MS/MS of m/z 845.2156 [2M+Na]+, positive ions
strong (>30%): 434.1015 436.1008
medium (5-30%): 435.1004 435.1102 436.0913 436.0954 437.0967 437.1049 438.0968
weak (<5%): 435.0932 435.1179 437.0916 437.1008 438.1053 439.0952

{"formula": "C19H23Cl2N3O3", "instrument": "Bruker timsTOF Pro 2", "collision_energy": "40 eV", "ccs": "284.0"}
